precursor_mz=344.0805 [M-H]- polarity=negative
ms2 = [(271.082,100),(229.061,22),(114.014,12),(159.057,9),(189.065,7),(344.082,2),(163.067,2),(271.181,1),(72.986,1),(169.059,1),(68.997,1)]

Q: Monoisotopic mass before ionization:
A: 345.0871
Q: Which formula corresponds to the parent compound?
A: C13H14F3N5OS
Q: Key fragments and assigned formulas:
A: 189.065 C8H8F3N2-; 159.057 C9H7N2O-
Q: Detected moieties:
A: amide; pyrazole; trifluoromethyl
Q: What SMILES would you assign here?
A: Cc1nnc(NC(=O)Cn2nc(C(F)(F)F)c3c2CCCC3)s1
Q: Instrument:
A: Bruker timsTOF Pro 2
Q: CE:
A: 40 eV
Q: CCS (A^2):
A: 178.0
